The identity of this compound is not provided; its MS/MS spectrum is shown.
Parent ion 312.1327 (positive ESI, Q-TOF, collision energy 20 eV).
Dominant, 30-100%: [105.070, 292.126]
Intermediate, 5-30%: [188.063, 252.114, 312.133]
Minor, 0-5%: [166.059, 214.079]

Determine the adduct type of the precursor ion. [M+H]+
Which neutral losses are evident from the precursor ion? FH (hydrogen fluoride) to 292.126
Which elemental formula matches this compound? C15H16F3N3O
Candidate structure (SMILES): CC(CC(=O)Nc1cn(C)nc1C(F)(F)F)c1ccccc1
